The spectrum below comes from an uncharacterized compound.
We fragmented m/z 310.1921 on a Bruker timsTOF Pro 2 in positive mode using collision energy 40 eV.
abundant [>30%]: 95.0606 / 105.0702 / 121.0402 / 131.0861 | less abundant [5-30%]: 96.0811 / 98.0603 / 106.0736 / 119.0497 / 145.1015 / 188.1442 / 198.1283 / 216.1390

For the [M+H]+ case the neutral comes to 310.1921 - 1.0073 = 309.1848 Da.
Formula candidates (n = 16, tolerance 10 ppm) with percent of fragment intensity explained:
C16H24FN3O2 -1.4 ppm, 96%
C19H23N3O +2.3 ppm, 97%
C16H27N3OS -8.6 ppm, 93%
With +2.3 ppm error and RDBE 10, C19H23N3O fits the fragments better than the alternatives.
Going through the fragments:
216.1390 C14H18NO+, loss of C5H6N2
198.1283 C14H16N+, loss of C5H8N2O
131.0861 C10H11+, loss of C9H13N3O
121.0402 C6H5N2O+, loss of C13H19N
105.0702 C8H9+, loss of C11H15N3O
96.0811 C6H10N+, loss of C13H14N2O
95.0606 C5H7N2+, loss of C14H17NO
Interpreted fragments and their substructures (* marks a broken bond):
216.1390 *C(=O)N1CCCCCC1c1cccc(C)c1
131.0861 *CCC(*)c1cccc(C)c1
121.0402 *C(=O)Nc1ccncc1
105.0702 *C(*)c1cccc(C)c1
Structure: Cc1cccc(C2CCCCCN2C(=O)Nc2ccncc2)c1 (C19H23N3O).
